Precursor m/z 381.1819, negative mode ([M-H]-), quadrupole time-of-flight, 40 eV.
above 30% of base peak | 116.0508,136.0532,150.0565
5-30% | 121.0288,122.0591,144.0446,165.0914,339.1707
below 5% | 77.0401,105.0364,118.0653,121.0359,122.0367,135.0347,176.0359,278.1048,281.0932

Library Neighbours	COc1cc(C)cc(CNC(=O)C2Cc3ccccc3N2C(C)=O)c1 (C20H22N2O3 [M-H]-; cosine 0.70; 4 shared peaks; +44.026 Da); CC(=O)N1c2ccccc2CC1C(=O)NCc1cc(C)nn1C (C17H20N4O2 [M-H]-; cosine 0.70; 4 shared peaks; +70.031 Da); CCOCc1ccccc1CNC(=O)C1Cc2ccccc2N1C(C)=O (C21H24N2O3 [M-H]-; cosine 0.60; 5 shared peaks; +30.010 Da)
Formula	C22H26N2O4
Fragments	339.1707 C20H23N2O3-; 165.0914 C10H13O2-; 150.0565 C8H8NO2-; 144.0446 C9H6NO-; 136.0532 C8H8O2-; 121.0288 C7H5O2-; 116.0508 C8H6N-
Groups	amide, methoxy, benzene ring
Name	(2S)-1-acetyl-N-{[3-methoxy-4-(propan-2-yloxy)phenyl]methyl}-2,3-dihydro-1H-indole-2-carboxamide
Smiles	COc1cc(CNC(=O)C2Cc3ccccc3N2C(C)=O)ccc1OC(C)C
